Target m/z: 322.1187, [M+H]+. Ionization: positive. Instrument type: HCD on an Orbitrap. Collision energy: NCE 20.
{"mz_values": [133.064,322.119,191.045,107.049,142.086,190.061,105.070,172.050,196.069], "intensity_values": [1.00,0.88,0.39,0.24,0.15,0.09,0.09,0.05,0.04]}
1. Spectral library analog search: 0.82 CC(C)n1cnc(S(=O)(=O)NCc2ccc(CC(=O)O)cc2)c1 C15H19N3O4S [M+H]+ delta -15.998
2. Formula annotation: C18H15N3O3
3. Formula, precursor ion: C18H16N3O3+
4. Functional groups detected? amide, benzene ring
5. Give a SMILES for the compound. O=C(NC1COc2ccccc2C1)c1n[nH]c(=O)c2ccccc12
